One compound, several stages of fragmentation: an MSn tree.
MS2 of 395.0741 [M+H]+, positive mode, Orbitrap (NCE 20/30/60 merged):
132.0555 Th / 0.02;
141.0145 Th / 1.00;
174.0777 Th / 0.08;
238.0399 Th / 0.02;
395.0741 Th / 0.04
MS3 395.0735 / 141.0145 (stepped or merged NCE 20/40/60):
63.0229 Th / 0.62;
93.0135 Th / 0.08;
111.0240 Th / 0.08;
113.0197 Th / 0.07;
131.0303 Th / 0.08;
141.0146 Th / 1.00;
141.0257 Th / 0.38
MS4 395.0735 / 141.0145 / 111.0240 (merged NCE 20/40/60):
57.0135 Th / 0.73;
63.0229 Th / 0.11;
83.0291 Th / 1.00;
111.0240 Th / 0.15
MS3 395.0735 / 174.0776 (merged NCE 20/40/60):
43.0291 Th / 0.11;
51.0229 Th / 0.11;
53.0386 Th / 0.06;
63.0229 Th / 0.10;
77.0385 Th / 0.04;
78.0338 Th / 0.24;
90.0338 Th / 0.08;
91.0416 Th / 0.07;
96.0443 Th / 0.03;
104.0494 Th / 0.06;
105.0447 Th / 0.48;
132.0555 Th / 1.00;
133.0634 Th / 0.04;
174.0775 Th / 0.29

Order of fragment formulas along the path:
C15H13F2N6O3S+, minus C8H10N6O2S gives C7H3F2O+
C15H13F2N6O3S+, minus C7H5F2NO3S gives C8H8N5+
formula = C15H12F2N6O3S
class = Benzenesulfonamides
smiles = Nc1nc(Nc2ccc(S(N)(=O)=O)cc2)nn1C(=O)c1c(F)cccc1F
